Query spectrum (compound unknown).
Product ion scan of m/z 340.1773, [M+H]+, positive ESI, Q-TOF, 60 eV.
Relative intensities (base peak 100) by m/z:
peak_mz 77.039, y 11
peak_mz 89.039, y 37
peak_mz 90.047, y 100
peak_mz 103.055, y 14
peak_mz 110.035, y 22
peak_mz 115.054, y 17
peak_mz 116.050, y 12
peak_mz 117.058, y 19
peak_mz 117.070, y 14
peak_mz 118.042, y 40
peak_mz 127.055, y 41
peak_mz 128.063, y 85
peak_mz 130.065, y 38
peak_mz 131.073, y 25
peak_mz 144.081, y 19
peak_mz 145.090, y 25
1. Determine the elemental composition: C18H21N5O2
2. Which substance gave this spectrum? N-cyclopropyl-N-{[4-(cyclopropylcarbamoyl)phenyl]methyl}-5-methyl-2H-1,2,3-triazole-4-carboxamide
3. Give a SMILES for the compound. Cc1n[nH]nc1C(=O)N(Cc1ccc(C(=O)NC2CC2)cc1)C1CC1
